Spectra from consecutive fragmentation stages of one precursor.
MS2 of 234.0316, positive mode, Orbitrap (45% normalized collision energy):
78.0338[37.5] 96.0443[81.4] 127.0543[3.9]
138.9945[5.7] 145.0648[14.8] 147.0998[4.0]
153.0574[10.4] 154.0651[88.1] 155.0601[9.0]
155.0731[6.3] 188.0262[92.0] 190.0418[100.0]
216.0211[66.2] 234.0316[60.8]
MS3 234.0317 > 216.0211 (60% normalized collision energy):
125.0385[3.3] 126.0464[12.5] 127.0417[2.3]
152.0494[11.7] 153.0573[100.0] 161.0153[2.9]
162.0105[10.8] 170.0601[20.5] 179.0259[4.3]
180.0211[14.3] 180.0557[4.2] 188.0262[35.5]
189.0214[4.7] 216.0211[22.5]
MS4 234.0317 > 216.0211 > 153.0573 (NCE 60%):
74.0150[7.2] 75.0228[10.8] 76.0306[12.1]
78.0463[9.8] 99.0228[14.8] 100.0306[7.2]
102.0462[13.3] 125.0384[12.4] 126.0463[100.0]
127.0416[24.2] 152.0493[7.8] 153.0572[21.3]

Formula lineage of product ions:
C12H9ClNO2+ -(H2O)-> C12H7ClNO+ -(CClO)-> C11H7N+
Which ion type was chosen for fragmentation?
[M+H]+
Write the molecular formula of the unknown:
C12H8ClNO2
Please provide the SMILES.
O=C(O)c1cc(-c2ccccn2)ccc1Cl
